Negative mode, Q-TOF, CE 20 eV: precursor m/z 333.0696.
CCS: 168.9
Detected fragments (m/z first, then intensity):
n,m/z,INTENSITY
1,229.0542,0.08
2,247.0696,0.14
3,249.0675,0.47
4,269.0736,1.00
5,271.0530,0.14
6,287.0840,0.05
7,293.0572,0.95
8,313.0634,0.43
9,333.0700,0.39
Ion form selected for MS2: [M-H]-
So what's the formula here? C16H12F2N2O4
Contained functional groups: carboxylic acid, amide, benzene ring, aryl fluoride
Give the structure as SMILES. Fc1cc(F)c(NC(=O)c2cccc(C(=O)O)c2)cc1NC(C)=O
Title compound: 3-[(5-acetamido-2,4-difluorophenyl)carbamoyl]benzoic acid
